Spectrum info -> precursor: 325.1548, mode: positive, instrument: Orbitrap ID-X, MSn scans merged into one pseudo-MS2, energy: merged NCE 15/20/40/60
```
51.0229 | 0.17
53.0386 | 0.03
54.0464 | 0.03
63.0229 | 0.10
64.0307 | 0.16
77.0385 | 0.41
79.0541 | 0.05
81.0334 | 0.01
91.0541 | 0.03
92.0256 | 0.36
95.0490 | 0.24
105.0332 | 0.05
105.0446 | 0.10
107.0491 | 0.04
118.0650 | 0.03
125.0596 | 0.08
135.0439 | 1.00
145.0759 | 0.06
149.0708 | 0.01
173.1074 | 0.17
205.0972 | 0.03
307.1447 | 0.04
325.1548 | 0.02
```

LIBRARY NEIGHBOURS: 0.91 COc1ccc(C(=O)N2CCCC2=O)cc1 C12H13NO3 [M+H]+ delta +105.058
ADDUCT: [M+H]+
NEUTRAL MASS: 324.1474
FORMULA: C19H20N2O3
FRAGMENTS: 173.1074 C11H13N2+, 135.0439 C8H7O2+, 95.0490 C6H7O+, 92.0256 C6H4O+, 77.0385 C6H5+, 64.0307 C5H4+, 63.0229 C5H3+, 51.0229 C4H3+
RDBE: 11
GROUPS: amide, alcohol, methoxy, benzene ring
SMILES: c1ccc(C2(O)CC(CC)=NN2C(=O)c2ccc(OC)cc2)cc1
